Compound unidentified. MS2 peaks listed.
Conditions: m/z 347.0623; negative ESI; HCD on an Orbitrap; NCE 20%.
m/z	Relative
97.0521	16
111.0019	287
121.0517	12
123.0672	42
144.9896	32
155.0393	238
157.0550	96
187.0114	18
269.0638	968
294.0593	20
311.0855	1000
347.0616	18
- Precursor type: [M+Cl]-
- Neutral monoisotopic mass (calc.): 312.0939
- Which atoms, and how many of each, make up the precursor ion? C10H16ClN8S2-
- Ion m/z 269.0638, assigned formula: C9H13N6S2-
- In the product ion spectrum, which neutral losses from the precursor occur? ClH (hydrogen chloride) to 311.0855
- Elemental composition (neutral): C10H16N8S2
- SMILES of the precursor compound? CN=C(NC#N)NCCSCc1csc(N=C(N)N)n1
- Proper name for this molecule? Tiotidine
